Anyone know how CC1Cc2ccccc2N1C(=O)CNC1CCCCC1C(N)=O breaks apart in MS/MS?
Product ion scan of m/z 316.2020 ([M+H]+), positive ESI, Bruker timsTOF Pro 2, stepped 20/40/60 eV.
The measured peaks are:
81.0699, 0.55 / 109.0653, 0.44 / 110.0970, 0.28 / 134.0971, 0.57 / 138.0920, 0.50 / 155.1185, 0.51 / 166.0869, 0.24 / 316.2029, 1.00
Collision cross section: 181.2
